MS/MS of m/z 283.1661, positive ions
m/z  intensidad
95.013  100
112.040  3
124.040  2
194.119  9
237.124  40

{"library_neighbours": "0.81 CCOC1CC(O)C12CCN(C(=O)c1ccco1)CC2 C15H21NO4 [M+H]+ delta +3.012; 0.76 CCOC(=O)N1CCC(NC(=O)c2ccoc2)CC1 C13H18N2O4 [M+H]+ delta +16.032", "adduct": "[M+H]+", "formula": "C14H22N2O4", "rdbe": "5", "smiles": "CCOC(=O)NC(CNC(=O)c1ccco1)CC(C)C", "name": "ethyl N-{1-[(furan-2-yl)formamido]-4-methylpentan-2-yl}carbamate", "instrument": "Bruker timsTOF Pro 2", "collision_energy": "20/40/60 eV combined", "ccs": "166.9"}
